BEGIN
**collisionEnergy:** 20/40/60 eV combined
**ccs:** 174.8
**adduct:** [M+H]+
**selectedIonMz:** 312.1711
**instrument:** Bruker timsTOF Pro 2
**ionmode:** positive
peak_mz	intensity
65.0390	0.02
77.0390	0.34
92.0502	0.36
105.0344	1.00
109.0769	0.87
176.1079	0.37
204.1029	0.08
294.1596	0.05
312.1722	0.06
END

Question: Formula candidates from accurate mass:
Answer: C18H21N3O2 (+1.4 ppm), C10H25N5O4S (+3.5 ppm), C16H26NO3P (-3.9 ppm); 25 CHNOPSFCl formulas within 10 ppm
Question: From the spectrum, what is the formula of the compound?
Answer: C18H21N3O2
Question: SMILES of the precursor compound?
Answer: CC(C)C(NC(=O)c1ccccc1)C(=O)NCc1ccccn1
Question: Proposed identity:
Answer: 3-methyl-2-(phenylformamido)-N-[(pyridin-2-yl)methyl]butanamide
